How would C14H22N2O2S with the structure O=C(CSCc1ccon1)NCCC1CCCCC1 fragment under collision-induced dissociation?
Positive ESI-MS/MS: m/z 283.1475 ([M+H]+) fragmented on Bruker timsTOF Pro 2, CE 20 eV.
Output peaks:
strong (>30%): 156.0117 283.1482 128.0168
medium (5-30%): 128.1436 265.1375
weak (<5%): 111.1171 155.0282
